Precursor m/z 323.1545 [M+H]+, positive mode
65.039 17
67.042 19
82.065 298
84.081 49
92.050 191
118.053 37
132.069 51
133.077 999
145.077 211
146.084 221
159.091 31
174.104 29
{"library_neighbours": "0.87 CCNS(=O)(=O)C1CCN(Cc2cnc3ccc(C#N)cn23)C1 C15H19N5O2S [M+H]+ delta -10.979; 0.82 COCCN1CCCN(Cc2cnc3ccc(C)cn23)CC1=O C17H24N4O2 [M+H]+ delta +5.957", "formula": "C15H22N4O2S", "groups": "tertiary amine; sulfonamide; pyridine; pyrrolidine; imidazole", "smiles": "C1CN(Cc2cnc3c(C)cccn23)CC1S(=O)(=O)NCC", "instrument": "Bruker timsTOF Pro 2", "collision_energy": "60 eV", "ccs": "172.0"}
